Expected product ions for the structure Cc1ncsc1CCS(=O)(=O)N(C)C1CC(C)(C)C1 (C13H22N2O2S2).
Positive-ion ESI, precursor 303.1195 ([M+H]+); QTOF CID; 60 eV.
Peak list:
strong (>30%): 126.0376
medium (5-30%): 112.0218 99.0267 99.0141
